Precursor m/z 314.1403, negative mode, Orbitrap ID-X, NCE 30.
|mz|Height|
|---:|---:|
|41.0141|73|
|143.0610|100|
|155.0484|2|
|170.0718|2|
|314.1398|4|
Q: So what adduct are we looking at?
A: [M-H]-
Q: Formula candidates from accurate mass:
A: C19H17N5 (-2.6 ppm), C8H19F2N7O4 (+2.9 ppm), C8H22FN7O3S (-4.2 ppm), C12H22N5O3P (+4.9 ppm); 17 CHNOPSFCl formulas within 5 ppm
Q: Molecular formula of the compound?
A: C19H17N5
Q: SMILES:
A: CC(N=C(NC#N)Nc1cccc2ncccc12)c1ccccc1
